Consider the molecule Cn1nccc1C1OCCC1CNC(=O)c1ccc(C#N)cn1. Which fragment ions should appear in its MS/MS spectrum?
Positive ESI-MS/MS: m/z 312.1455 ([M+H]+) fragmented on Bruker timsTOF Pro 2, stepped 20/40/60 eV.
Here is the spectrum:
83.0502 8 C5H7O+
103.0298 57 C6H3N2+
123.0922 10 C7H11N2+
131.0247 23 C7H3N2O+
135.0923 12 C8H11N2+
147.0923 8 C9H11N2+
153.1030 94 C8H13N2O+
160.0512 21 C8H6N3O+
165.1031 100 C9H13N2O+
312.1465 23 C16H18N5O2+
